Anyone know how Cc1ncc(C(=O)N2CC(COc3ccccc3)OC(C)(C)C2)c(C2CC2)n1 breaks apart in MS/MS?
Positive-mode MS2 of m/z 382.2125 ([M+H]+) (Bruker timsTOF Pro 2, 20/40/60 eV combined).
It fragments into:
>30%: 382.214. 5-30%: 122.061 / 133.075 / 134.081 / 161.071 / 163.087. <5%: 77.040 / 92.050 / 94.066 / 120.045 / 121.076 / 135.091 / 145.077.
CCS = 189.0
